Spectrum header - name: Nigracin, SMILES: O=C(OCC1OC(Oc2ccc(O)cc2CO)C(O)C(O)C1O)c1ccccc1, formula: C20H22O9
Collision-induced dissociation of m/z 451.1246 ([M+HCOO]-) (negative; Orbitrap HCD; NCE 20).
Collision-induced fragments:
strong (>30%): 138.0325 [C7H6O3-] 139.0403 [C7H7O3-] 405.1173
medium (5-30%): 44.9981 [CHO2-] 121.0297 [C7H5O2-] 151.0403 [C8H7O3-] 163.0402 [C9H7O3-] 181.0507 [C9H9O4-] 193.0504 [C10H9O4-]
weak (<5%): 283.0811
